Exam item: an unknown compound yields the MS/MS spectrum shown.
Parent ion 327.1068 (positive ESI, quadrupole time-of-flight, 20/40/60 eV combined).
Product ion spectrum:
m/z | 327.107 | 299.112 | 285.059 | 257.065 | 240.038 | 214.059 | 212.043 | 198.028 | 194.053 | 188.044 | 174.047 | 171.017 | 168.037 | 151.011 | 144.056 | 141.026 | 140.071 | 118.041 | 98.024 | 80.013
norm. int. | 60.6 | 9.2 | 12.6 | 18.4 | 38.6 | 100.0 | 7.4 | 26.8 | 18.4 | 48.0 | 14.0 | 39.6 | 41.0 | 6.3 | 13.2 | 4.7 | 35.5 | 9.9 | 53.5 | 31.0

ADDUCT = [M+H]+
FORMULA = C14H13F3N4O2
SMILES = CC(C)N1C(=O)CC(Nc2nc(C(F)(F)F)ccc2C#N)C1=O
